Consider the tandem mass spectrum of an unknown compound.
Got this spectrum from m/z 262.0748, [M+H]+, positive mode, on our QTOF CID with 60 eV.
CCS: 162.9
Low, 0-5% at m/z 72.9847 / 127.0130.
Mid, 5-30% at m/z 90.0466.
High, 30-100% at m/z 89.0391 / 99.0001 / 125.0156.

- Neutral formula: C13H12ClN3O
- Structure, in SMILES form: CCc1nc(C#N)c(NCc2ccccc2Cl)o1
